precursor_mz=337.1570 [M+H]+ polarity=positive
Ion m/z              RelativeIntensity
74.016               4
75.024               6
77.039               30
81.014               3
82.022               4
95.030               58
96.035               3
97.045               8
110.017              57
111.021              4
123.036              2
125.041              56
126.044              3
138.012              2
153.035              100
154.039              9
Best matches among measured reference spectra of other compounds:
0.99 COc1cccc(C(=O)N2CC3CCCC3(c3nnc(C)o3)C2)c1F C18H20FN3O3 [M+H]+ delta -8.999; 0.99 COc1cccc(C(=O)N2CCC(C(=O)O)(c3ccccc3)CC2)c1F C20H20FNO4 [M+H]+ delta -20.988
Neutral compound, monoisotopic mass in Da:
336.1485
What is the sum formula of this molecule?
C17H21FN2O4
Give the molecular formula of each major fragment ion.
153.035 C8H6FO2+, 125.041 C7H6FO+, 110.017 C6H3FO+, 95.030 C6H4F+, 77.039 C6H5+
Annotated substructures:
amide, methoxy, benzene ring, piperidine, morpholine, aryl fluoride
Canonical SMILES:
COc1cccc(C(=O)N2CCC3OCCN(C(C)=O)C3C2)c1F
Which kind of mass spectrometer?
Bruker timsTOF Pro 2
Which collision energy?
60 eV
CCS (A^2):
173.5
